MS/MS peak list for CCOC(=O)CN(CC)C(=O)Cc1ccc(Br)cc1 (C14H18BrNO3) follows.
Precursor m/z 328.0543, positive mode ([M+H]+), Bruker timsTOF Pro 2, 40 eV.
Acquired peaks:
{89.039, 34}
{90.047, 65}
{104.071, 99}
{132.103, 430}
{168.965, 999}
CCS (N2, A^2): 169.5
